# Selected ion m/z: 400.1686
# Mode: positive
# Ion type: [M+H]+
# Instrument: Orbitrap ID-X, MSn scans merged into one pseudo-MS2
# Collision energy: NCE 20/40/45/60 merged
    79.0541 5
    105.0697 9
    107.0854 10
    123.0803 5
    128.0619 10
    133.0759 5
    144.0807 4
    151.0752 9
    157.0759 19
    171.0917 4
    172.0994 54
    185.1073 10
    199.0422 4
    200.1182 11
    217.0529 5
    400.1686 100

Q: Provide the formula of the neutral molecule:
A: C21H25N3O3S
Q: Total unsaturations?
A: 11
Q: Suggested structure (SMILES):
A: COc1cc(C)c(C)cc1S(=O)(=O)NCCc1ccc(-c2ccnn2C)cc1
